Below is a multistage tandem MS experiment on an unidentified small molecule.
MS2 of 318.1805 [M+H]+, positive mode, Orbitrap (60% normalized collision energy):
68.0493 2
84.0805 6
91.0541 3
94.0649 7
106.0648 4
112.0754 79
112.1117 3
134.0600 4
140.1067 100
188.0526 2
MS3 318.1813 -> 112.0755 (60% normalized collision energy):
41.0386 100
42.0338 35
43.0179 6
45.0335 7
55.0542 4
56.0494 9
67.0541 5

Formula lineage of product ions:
C17H24N3O3+ -(C11H14N2O2)-> C6H10NO+
Elemental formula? C17H23N3O3
Resolved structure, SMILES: CNC(=O)c1cccc(NC(=O)C2(N3CCOCC3)CCC2)c1
